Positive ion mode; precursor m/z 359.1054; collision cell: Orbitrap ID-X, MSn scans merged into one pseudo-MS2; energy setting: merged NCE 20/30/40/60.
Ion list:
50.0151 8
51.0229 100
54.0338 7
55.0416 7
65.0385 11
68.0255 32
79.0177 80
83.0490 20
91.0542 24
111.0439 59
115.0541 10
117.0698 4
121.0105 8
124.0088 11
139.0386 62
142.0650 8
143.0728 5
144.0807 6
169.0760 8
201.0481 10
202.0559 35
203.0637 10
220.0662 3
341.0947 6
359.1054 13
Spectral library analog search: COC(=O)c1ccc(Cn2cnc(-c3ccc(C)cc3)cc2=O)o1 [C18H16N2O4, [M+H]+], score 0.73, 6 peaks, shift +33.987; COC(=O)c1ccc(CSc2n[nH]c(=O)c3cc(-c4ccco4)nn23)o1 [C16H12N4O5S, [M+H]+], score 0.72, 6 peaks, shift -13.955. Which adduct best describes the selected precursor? [M+H]+. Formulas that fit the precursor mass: C16H20F2N2OS2 (-1.1 ppm), C18H18N2O4S (-1.7 ppm), C22H10N6 (+4.0 ppm); 63 CHNOPSFCl formulas within 5 ppm. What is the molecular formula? C18H18N2O4S. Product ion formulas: 202.0559 C11H10N2S+, 139.0386 C7H7O3+, 111.0439 C6H7O2+, 79.0177 C5H3O+, 51.0229 C4H3+. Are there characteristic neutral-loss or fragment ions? 91.0542 = benzyl/tropylium. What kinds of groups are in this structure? ester; alcohol; methoxy; thioether; benzene ring; furan; imidazole. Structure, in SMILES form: COC(=O)c1ccc(CSc2ncc(CO)n2Cc2ccccc2)o1.
